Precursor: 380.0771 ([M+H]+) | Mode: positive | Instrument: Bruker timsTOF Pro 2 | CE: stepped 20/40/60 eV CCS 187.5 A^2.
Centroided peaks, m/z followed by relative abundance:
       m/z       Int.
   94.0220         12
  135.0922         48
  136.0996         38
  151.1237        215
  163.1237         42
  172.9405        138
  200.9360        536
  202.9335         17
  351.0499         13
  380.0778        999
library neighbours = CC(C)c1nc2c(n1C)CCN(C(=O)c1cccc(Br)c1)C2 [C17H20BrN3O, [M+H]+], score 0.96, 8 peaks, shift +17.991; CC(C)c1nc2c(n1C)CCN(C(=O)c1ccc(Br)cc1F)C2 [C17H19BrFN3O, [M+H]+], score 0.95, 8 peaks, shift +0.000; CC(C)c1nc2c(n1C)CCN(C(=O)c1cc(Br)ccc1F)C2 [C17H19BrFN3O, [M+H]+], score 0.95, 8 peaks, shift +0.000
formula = C17H19BrFN3O
precursor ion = C17H20BrFN3O+
fragments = 200.9360 C7H3BrFO+, 172.9405 C6H3BrF+, 135.0922 C8H11N2+
rdbe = 9
groups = amide; benzene ring; imidazole; aryl fluoride; aryl bromide
smiles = CC(C)c1nc2c(n1C)CCN(C(=O)c1ccc(Br)c(F)c1)C2
